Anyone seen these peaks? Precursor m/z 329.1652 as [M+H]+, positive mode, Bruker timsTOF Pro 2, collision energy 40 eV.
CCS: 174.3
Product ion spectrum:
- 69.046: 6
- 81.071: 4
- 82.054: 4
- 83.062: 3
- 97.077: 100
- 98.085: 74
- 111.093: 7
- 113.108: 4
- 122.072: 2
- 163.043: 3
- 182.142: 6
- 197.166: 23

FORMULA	C14H24N4O3S
SMILES	CN1CCN(S(=O)(=O)CCC2CCCO2)CC1c1ncc[nH]1
